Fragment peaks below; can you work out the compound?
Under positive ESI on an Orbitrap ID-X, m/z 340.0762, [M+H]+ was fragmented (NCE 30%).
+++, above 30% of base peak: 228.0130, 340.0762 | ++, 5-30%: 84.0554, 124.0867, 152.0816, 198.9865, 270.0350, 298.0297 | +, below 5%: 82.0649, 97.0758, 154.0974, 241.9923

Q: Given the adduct [M+H]+, what is the neutral mass? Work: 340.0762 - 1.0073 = 339.0689 Da.
Elemental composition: C13H18BrN5O, -1.6 ppm, RDBE 7.
Top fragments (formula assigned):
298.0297 C10H13BrN5O+, loss of propene (C3H6)
270.0350 C9H13BrN5+, loss of C4H6O
228.0130 C8H11BrN3+, loss of C5H8N2O
198.9865 C7H8BrN2+, loss of C6H11N3O
152.0816 C7H10N3O+, loss of C6H9BrN2
124.0867 C6H10N3+, loss of C7H9BrN2O
84.0554 C3H6N3+, loss of C10H13BrN2O
Explained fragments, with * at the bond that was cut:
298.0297 *c1noc(CN2CC(Cn3cc(Br)cn3)C2)n1
228.0130 *CN1CC(Cn2cc(Br)cn2)C1
198.9865 *CC(C*)Cn1cc(Br)cn1
Taken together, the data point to o1nc(C(C)C)nc1CN1CC(Cn2cc(Br)cn2)C1 (C13H18BrN5O).
